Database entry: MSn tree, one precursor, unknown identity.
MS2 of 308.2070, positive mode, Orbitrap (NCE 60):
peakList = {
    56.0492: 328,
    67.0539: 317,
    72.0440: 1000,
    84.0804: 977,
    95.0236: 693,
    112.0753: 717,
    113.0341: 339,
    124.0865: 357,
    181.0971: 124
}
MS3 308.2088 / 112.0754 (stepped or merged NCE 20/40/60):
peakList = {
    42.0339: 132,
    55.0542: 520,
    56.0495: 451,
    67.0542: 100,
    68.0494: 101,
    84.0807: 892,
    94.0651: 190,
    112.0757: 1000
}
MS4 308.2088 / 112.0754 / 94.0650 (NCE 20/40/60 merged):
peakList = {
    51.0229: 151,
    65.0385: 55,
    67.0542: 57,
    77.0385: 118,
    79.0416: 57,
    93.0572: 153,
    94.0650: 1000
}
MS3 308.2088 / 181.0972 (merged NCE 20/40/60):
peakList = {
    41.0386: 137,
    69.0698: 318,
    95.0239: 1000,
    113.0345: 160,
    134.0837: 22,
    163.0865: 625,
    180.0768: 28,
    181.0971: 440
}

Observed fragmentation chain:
C15H26N5O2+, minus C9H16N4O gives C6H10NO+, minus H2O gives C6H8N+
C15H26N5O2+, minus C6H13N3 gives C9H13N2O2+
adduct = [M+H]+
formula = C15H25N5O2
smiles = CCc1nn(C)cc1NC(=O)C1CCN(C(=O)N(C)C)CC1
name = N4-(3-ethyl-1-methyl-1H-pyrazol-4-yl)-N1,N1-dimethylpiperidine-1,4-dicarboxamide
